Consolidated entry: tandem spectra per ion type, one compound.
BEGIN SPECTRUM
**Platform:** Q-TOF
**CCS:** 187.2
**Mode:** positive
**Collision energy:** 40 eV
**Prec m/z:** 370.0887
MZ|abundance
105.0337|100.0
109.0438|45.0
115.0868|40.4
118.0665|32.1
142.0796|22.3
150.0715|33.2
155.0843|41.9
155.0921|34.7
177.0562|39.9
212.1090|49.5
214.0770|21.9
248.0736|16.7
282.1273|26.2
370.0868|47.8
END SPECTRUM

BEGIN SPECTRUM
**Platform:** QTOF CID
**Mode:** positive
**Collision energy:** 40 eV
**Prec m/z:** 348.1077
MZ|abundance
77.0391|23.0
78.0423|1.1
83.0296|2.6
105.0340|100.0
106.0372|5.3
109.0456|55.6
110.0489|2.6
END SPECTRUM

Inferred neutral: 347.0995 from 370.0887 as [M+Na]+; 347.1004 from 348.1077 as [M+H]+
Q: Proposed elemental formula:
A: C18H18FNO3S
Q: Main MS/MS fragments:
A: from the [M+Na]+ precursor, 150.0715 C9H9FN+; 105.0337 C7H5O+
Q: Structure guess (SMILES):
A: O=C(c1ccccc1)N(Cc1ccccc1F)C1CCS(=O)(=O)C1
